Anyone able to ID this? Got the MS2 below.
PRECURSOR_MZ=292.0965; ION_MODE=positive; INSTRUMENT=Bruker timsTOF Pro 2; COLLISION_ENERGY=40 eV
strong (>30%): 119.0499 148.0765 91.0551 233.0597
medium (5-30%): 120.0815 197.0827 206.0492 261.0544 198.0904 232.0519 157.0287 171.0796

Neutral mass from [M+H]+: 292.0965 - 1.0073 = 291.0892 Da.
Elemental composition C13H14ClN5O (+1.8 ppm, RDBE 9), picked from 44 formulas within 10 ppm.
Observed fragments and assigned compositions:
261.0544 C12H10ClN4O+, loss of methylamine (CH5N)
233.0597 C11H10ClN4+, loss of C2H5NO
197.0827 C11H9N4+, loss of C2H6ClNO
157.0287 C5H6ClN4+, loss of C8H9NO
148.0765 C9H10NO+, loss of C4H5ClN4
120.0815 C8H10N+, loss of C5H5ClN4O
119.0499 C8H7O+, loss of C5H8ClN5
91.0551 C7H7+, loss of C6H8ClN5O; benzyl/tropylium
Here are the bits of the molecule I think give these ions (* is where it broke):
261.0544 *C(=O)c1cccc(CNc2ncnc(N)c2Cl)c1
233.0597 *c1cccc(CNc2ncnc(N)c2Cl)c1
197.0827 *c1cccc(CNc2ncnc(N)c2*)c1
157.0287 *CNc1ncnc(N)c1Cl
What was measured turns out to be CNC(=O)c1cccc(CNc2ncnc(N)c2Cl)c1, i.e. C13H14ClN5O.
